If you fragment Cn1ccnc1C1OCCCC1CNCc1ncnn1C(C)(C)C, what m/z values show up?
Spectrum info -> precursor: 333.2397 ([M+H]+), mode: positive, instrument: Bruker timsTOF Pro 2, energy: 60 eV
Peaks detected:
83.0603 [275] / 95.0607 [344] / 107.0606 [293] / 121.0762 [346] / 122.0841 [387] / 149.1077 [349] / 167.1185 [1000] / 179.1184 [385]
